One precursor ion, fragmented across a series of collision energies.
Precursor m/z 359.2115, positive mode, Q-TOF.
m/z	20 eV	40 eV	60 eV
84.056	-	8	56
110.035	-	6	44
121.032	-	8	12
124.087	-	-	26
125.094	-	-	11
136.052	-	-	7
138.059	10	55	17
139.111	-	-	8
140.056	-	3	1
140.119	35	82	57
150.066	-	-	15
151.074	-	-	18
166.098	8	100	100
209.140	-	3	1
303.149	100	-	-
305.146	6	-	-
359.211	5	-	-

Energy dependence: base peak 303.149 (C12H23N4O3S+) at low CE -> 166.098 (C8H12N3O+) at high CE.
{"adduct": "[M+H]+", "fragments": "303.149 C12H23N4O3S+; 166.098 C8H12N3O+; 140.119 C7H14N3+; 138.059 C4H12NO2S+; 121.032 C4H9O2S+", "formula": "C16H30N4O3S", "smiles": "CCS(=O)(=O)CCNC(=O)Nc1cc(C(C)(C)C)nn1C(C)(C)C"}
